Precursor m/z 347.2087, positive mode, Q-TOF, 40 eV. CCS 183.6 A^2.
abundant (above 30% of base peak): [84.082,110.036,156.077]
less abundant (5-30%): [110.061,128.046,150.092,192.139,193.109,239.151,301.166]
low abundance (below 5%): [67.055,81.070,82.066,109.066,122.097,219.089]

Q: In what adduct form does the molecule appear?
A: [M+H]+
Q: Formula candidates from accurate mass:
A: C9H28FN8O3P (+2.4 ppm), C18H26N4O3 (+2.7 ppm), C15H28ClFN6 (-9.8 ppm), C16H25F3N4O (+9.8 ppm); 27 CHNOPSFCl formulas within 10 ppm
Q: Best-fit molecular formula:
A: C18H26N4O3
Q: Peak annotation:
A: 192.139 C12H18NO+; 156.077 C6H10N3O2+; 110.061 C6H8NO+; 110.036 C4H4N3O+; 84.082 C5H10N+
Q: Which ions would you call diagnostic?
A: 84.082 = tetrahydropyridinium (piperidine type)
Q: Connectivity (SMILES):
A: CCOC(=O)c1c[nH]n(C2CCN(C(=O)CC3C=CCC3)CC2)c1=N
